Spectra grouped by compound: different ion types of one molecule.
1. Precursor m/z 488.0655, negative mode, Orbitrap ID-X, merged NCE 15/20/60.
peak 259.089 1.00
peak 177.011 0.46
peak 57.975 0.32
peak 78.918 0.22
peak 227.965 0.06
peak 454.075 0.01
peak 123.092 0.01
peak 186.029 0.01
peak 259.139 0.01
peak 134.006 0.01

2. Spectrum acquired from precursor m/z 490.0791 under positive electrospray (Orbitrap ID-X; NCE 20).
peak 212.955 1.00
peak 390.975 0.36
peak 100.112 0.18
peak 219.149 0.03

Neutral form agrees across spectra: 489.0728 from 488.0655 as [M-H]-; 489.0718 from 490.0791 as [M+H]+.
Q: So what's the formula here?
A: C22H24BrN3O3S
Q: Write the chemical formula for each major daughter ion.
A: from the [M+H]+ precursor, 390.975 C16H12BrN2O3S+; 212.955 C8H6BrO2+; 100.112 C6H14N+
Q: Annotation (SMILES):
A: COc1ccc(C(=O)NC(=S)Nc2ccccc2C(=O)NC2CCCCC2)cc1Br
